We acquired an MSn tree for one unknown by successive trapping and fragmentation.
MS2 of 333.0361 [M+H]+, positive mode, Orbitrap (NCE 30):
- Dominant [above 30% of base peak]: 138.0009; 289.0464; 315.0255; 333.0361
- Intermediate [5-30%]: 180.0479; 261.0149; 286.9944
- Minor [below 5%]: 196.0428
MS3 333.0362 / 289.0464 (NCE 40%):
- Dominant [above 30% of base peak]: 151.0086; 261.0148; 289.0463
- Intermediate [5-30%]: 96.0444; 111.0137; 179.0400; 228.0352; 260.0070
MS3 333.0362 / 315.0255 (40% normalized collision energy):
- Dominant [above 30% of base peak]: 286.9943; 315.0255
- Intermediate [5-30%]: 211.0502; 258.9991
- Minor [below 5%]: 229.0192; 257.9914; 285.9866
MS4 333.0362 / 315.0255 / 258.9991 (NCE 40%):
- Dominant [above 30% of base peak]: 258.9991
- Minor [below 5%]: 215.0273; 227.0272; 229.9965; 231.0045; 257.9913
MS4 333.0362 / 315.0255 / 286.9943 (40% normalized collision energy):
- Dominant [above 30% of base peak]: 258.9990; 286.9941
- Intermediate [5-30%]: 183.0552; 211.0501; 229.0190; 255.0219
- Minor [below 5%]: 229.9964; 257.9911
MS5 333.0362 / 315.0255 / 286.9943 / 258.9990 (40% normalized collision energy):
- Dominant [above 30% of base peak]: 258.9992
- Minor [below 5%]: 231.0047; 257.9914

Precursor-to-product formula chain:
C15H13N2O3S2+, minus CO2 gives C14H13N2OS2+
C15H13N2O3S2+, minus H2O gives C15H11N2O2S2+, minus C3H4O gives C12H7N2OS2+
C15H13N2O3S2+, minus H2O gives C15H11N2O2S2+, minus C2H4 gives C13H7N2O2S2+, minus CO gives C12H7N2OS2+
formula: C15H12N2O3S2
smiles: c1(Sc2ncccc2C(=O)O)nc2ccc(OCC)cc2s1
